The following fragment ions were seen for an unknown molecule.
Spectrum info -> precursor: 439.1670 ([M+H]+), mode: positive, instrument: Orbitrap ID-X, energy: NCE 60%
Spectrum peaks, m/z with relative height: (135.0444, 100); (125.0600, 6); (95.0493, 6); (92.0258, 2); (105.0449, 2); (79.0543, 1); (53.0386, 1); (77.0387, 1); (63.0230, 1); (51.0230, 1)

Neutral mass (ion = [M+H]+): 439.1670 - 1.0073 = 438.1597 Da.
Candidate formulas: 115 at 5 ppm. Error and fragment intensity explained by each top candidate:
C15H26N4O11 -0.2 ppm, 100%
C21H24F2N2O6 -1.2 ppm, 100%
C24H23FN2O5 +1.4 ppm, 100%
C21H28Cl2N4O2 +1.8 ppm, 100%
C27H22N2O4 +4.0 ppm, 100%
Fragments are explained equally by C27H22N2O4 and C15H26N4O11; identified formula C27H22N2O4 (+4.0 ppm, RDBE 18).
Explained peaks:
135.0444 C8H7O2+, loss of C19H16N2O2; methylenedioxybenzyl or methoxybenzoyl
95.0493 C6H7O+, loss of C21H16N2O3
Annotation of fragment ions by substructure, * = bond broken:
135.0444 *C(=O)c1ccc(OC)cc1
95.0493 *Oc1ccc(*)cc1
Final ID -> COc1ccc(C(=O)NN2C(=O)C3C4c5ccccc5C(C)(c5ccccc54)C3C2=O)cc1 | C27H22N2O4
